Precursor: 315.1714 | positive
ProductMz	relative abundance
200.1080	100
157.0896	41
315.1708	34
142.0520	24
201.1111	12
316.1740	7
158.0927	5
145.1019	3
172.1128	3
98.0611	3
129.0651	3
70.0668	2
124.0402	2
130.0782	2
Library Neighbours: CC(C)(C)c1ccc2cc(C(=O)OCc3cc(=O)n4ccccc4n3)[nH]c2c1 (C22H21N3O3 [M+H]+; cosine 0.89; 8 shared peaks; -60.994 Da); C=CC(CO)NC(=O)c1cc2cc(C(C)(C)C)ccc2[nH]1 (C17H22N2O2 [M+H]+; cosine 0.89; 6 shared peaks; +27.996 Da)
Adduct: [M+H]+
Neutral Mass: 314.1630
Formula: C18H22N2O3
Rdbe: 9
Smiles: CC(C)(C)c1ccc2cc(C(=O)N3CCC(C(=O)O)C3)[nH]c2c1
Name: 1-(6-tert-butyl-1H-indole-2-carbonyl)pyrrolidine-3-carboxylic acid
Instrument: Bruker timsTOF Pro 2
Collision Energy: stepped 20/40/60 eV
Ccs: 183.7
